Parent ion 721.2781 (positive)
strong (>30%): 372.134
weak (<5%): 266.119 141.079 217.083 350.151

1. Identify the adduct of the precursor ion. [2M+Na]+
2. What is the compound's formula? C17H20FN3O4
3. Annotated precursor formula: C34H40F2N6NaO8+
4. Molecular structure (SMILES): Cc1ccc(F)c(OCC(=O)N2CCOC(C)C2c2nc(C)no2)c1
5. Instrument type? Bruker timsTOF Pro 2
6. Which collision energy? 60 eV
7. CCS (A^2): 254.2
